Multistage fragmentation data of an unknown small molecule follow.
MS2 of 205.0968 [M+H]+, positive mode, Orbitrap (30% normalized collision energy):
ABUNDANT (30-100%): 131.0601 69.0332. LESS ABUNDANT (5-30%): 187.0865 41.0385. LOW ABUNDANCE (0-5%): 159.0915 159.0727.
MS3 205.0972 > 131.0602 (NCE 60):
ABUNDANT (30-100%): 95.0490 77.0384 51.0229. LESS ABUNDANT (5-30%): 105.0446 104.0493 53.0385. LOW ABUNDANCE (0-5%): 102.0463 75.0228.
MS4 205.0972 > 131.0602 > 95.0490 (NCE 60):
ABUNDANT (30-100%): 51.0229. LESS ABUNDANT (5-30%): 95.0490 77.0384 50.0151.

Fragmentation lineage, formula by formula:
C11H13N2O2+ -(C3H6O2)-> C8H7N2+
Determine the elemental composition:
C11H12N2O2
Predicted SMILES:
CC(Cn1ncc2ccccc21)C(=O)O
